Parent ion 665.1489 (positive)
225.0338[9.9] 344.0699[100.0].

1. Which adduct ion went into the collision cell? [2M+Na]+
2. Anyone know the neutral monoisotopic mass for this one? 321.0797
3. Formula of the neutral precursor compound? C15H11N7S
4. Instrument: Bruker timsTOF Pro 2
5. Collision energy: 60 eV
6. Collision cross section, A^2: 237.0
